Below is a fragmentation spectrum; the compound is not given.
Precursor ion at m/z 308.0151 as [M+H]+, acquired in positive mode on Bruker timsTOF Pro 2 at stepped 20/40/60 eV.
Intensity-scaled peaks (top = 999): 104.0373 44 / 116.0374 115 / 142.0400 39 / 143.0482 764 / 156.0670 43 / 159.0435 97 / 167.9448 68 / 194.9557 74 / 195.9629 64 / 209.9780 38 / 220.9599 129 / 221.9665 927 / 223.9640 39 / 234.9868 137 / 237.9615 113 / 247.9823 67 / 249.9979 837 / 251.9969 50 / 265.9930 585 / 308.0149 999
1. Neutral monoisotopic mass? 307.0069
2. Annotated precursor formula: C11H11BrN5O+
3. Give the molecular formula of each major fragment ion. 209.9780 C8H7BrN2+; 195.9629 C7H5BrN2+; 194.9557 C7H4BrN2+
4. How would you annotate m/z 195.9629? C7H5BrN2+
5. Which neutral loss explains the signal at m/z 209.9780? C3H4N3O
6. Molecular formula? C11H10BrN5O
7. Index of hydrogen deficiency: 9
8. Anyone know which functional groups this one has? aniline nitrogen; benzene ring; imidazole; aryl bromide
9. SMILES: CCn1c(-c2nonc2N)nc2cc(Br)ccc21
